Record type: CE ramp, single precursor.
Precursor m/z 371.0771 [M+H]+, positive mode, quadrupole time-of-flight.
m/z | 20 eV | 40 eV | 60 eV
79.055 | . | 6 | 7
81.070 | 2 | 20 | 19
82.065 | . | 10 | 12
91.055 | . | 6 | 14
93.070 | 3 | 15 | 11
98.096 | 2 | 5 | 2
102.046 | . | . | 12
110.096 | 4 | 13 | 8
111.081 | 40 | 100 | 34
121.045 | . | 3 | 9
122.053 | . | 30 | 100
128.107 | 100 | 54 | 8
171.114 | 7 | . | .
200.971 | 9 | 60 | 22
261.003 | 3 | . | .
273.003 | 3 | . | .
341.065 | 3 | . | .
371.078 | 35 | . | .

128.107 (C7H14NO+) dominates at low energy and 122.053 (C8H7F+) at high energy.
{"fragments": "200.971 C8H7BrF+, 128.107 C7H14NO+, 122.053 C8H7F+, 111.081 C7H11O+, 110.096 C7H12N+, 102.046 C8H6+, 93.070 C7H9+, 82.065 C5H8N+", "formula": "C16H20BrFN2O2", "smiles": "CC(NC(=O)NC1CC12CCOCC2)c1ccc(Br)cc1F"}
